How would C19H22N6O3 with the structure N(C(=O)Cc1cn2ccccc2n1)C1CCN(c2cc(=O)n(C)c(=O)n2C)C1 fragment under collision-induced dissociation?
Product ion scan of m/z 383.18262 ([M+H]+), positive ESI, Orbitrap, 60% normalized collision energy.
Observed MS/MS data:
67.05383 23
69.04435 33
70.06473 160 C4H8N+
71.04875 42
82.02831 107 C4H4NO+
87.09122 25 C4H11N2+
94.06468 92 C6H8N+
96.04393 21 C5H6NO+
99.05485 21 C4H7N2O+
105.04428 53 C6H5N2+
123.09126 26
131.05988 999 C8H7N2+
151.08609 174
156.07623 24 C6H10N3O2+
158.07082 99 C9H8N3+
159.05478 638 C9H7N2O+
168.07648 29 C7H10N3O2+
173.07059 22 C10H9N2O+
208.10782 111 C10H14N3O2+
